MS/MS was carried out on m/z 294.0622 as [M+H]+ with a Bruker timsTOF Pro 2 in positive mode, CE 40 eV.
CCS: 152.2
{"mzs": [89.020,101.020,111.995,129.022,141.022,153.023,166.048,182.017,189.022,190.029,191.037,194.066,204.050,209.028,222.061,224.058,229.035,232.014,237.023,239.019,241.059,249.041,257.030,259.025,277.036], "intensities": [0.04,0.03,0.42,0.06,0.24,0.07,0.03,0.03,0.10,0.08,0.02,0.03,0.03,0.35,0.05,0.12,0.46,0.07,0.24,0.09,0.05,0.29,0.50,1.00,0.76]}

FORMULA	C11H11ClF3N3O
SMILES	NC(=O)C1CN(c2ncccc2Cl)CC1C(F)(F)F
